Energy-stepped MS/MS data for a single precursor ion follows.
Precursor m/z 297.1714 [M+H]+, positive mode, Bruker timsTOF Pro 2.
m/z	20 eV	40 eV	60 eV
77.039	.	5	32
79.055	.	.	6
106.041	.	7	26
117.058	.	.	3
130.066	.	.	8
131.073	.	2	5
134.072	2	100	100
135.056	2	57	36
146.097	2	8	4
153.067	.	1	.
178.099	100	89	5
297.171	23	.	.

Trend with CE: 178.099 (C9H12N3O+) dominant early, 134.072 (C7H8N3+) dominant late.
1. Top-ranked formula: C17H20N4O
2. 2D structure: O=C(NCCN1CCc2ccccc21)c1cc(C2CC2)[nH]n1
3. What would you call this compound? 5-cyclopropyl-N-[2-(2,3-dihydro-1H-indol-1-yl)ethyl]-1H-pyrazole-3-carboxamide
